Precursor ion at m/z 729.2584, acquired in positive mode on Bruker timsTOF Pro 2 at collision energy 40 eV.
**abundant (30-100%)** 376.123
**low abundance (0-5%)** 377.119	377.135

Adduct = [2M+Na]+
Formula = C17H18F3N3O2
